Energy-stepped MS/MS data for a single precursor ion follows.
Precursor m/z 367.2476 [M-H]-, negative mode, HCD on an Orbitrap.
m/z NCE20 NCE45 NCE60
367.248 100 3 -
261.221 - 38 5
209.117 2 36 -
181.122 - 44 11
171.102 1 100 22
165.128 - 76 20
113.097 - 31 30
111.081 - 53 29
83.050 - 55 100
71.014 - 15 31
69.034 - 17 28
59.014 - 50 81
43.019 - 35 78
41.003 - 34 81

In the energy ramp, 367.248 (C21H35O5-) starts as the base peak and 83.050 (C5H7O-) ends as it.
1. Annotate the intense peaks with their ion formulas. 261.221 C18H29O-; 209.117 C12H17O3-; 181.122 C11H17O2-; 171.102 C9H15O3-; 165.128 C11H17O-; 113.097 C7H13O-; 111.081 C7H11O-; 83.050 C5H7O-
2. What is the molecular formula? C21H36O5
3. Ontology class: Lipids and lipid-like molecules > Fatty Acyls > Eicosanoids
4. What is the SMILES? CCCCCC(C)(O)C=CC1C(O)CC(O)C1CC=CCCCC(=O)O
5. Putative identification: Carboprost
